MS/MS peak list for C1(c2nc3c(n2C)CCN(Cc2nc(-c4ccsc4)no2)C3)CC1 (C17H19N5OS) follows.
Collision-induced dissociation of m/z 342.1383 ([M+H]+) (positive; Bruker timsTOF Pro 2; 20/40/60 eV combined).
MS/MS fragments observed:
masses: [149.108, 342.139, 190.135, 134.085, 137.018, 161.108, 133.077]
heights: [100, 73, 25, 10, 9, 6, 5]
ann: ["C9H13N2+", "C17H20N5OS+", "C11H16N3+", "C8H10N2+", "C6H5N2S+", "C10H13N2+", "C8H9N2+"]
